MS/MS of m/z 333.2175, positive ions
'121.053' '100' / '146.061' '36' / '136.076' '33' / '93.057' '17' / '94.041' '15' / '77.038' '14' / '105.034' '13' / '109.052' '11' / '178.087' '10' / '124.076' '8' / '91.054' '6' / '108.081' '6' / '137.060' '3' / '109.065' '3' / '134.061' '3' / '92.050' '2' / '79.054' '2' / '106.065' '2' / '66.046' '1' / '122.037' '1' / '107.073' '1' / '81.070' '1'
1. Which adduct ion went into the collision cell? [M+H]+
2. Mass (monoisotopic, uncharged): 332.2100
3. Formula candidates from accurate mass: C19H28N2O3 (+0.7 ppm), C17H30F2N2S (+1.3 ppm), C19H28F4 (-7.5 ppm), C16H32N2O3S (-9.5 ppm); 17 CHNOPSFCl formulas within 10 ppm
4. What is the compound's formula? C19H28N2O3
5. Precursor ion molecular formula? C19H29N2O3+
6. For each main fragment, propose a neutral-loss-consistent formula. 146.061 C9H8NO+, 136.076 C8H10NO+, 121.053 C7H7NO+, 94.041 C6H6O+, 93.057 C6H7N+
7. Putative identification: 2-cycloheptyl-N-[(3-acetamido-4-methoxyphenyl)methyl]acetamide
8. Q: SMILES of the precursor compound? COc1ccc(CNC(=O)CC2CCCCCC2)cc1NC(C)=O
9. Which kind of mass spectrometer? Bruker timsTOF Pro 2
10. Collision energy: 60 eV
11. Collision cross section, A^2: 182.2
